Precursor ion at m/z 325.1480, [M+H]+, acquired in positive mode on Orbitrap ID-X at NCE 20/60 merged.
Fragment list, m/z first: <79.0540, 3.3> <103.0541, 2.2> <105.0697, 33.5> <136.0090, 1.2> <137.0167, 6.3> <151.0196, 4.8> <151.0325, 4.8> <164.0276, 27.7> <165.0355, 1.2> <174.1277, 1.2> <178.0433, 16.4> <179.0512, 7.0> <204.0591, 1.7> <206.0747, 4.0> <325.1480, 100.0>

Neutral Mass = 324.1409
Formula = C18H20N4S
Rdbe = 11
Groups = tertiary amine, aniline nitrogen, benzene ring, pyridine, piperazine, thiazole
Smiles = C1CN(c2nc3cnccc3s2)CCN1CCc1ccccc1
